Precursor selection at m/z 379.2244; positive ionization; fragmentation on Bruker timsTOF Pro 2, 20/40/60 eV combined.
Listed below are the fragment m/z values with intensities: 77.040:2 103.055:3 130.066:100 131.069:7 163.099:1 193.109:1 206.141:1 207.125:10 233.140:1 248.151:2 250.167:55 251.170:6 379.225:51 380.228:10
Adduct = [M+H]+
Formula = C21H26N6O
Smiles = c1cc(CN2CCN(c3cc(N4CCOCC4)ncn3)CC2)c2cc[nH]c2c1
